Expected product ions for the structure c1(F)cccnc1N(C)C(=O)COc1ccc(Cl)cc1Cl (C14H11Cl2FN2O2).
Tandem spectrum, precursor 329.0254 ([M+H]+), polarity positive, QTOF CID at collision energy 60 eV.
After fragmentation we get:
strong (>30%): 96.025 [C5H3FN+] 98.041 [C5H5FN+] 112.053 113.052 [C5H6FN2+] 125.051 [C6H6FN2+] 139.067 [C7H8FN2+]
medium (5-30%): 111.048 144.961 [C6H3Cl2+]
Collision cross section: 169.3
